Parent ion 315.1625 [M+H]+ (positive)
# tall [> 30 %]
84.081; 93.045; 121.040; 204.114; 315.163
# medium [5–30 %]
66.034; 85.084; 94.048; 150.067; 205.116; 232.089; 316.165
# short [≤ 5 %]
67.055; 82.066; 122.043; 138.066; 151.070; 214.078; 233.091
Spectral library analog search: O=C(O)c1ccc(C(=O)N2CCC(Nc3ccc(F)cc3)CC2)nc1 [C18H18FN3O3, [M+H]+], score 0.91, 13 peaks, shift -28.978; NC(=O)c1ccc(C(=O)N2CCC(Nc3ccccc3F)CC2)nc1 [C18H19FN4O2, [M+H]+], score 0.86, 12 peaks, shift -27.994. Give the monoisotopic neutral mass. 314.1543. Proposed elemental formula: C17H19FN4O. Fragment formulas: 204.114 C11H14N3O+; 150.067 C7H8N3O+; 121.040 C6H5N2O+; 93.045 C5H5N2+; 84.081 C5H10N+. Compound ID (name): N-(4-fluorophenyl)-1-(5-methylpyrazine-2-carbonyl)piperidin-4-amine. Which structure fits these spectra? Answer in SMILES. c1(C)cnc(C(=O)N2CCC(Nc3ccc(F)cc3)CC2)cn1. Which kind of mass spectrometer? Bruker timsTOF Pro 2. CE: stepped 20/40/60 eV. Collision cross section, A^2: 175.5.
